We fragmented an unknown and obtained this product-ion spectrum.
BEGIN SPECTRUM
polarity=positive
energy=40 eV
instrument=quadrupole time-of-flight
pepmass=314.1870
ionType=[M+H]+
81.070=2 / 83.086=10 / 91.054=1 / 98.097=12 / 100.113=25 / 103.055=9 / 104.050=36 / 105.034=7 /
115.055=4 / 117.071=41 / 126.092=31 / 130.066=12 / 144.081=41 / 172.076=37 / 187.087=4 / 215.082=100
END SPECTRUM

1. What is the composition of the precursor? C18H24N3O2+
2. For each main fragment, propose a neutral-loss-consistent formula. 215.082 C12H11N2O2+; 172.076 C11H10NO+; 144.081 C10H10N+
3. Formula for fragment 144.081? C10H10N+
4. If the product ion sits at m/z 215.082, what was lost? C6H13N
5. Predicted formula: C18H23N3O2
6. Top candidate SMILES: c1ccccc1-c1nc(CCNC(=O)N2CCCCCC2)co1
